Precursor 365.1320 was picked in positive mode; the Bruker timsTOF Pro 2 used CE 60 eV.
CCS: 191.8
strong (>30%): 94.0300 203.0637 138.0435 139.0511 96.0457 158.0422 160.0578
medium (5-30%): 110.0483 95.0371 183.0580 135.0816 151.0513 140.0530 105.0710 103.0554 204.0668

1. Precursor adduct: [M+H]+
2. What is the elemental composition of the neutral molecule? C18H18F2N2O4
3. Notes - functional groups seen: amide; methoxy; benzene ring; pyridine
4. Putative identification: 5-(2,2-difluoroethoxy)-N-[(4S)-6-methoxy-3,4-dihydro-2H-1-benzopyran-4-yl]pyridine-3-carboxamide
5. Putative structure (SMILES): COc1ccc2c(c1)C(NC(=O)c1cncc(OCC(F)F)c1)CCO2
